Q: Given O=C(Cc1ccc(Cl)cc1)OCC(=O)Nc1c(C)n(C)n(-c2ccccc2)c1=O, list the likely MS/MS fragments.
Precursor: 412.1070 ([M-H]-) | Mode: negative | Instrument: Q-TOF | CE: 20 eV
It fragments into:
[260.103, 100] [230.093, 54] [230.097, 12]
CCS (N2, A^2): 202.1
